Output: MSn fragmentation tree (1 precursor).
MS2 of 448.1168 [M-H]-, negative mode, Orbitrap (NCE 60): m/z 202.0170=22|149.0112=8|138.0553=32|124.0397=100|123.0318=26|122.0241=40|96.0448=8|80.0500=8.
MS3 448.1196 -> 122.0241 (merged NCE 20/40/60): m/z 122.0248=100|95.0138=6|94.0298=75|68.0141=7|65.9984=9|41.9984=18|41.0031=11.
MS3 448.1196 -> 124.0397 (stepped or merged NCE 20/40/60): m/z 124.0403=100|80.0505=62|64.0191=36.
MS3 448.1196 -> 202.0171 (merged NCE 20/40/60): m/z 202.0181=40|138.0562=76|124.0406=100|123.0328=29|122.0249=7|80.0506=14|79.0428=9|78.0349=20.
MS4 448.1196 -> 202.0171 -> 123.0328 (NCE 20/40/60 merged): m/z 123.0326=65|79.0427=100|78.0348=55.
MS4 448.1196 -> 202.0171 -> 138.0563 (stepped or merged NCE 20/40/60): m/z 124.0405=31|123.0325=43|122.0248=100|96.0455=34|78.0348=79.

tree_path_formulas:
C20H22N3O7S- -(C14H18N2O5S)-> C6H4NO2-
C20H22N3O7S- -(C14H16N2O5S)-> C6H6NO2-
C20H22N3O7S- -(C13H14N2O3)-> C7H8NO4S- -(CH3O2S)-> C6H5NO2-
C20H22N3O7S- -(C13H14N2O3)-> C7H8NO4S- -(O2S)-> C7H8NO2-
{"formula": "C20H23N3O7S", "smiles": "Cn1cc(S(=O)(=O)N2CCCC2C(=O)Nc2ccc3c(c2)OCCO3)cc1C(=O)OC"}
